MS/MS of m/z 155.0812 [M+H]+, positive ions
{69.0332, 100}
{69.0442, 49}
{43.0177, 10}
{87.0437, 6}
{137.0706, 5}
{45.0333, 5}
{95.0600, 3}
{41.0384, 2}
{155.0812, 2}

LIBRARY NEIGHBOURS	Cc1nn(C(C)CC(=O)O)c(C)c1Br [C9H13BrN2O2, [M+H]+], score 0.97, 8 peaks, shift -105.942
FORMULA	C7H10N2O2
FRAGMENTS	137.0706 C7H9N2O+; 87.0437 C4H7O2+; 69.0442 C3H5N2+; 69.0332 C4H5O+; 43.0177 C2H3O+
SMILES	CC(CC(=O)O)n1cccn1
NAME	3-(1H-Pyrazol-1-yl)butanoic acid
INSTRUMENT	Orbitrap ID-X
COLLISION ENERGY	NCE 30%
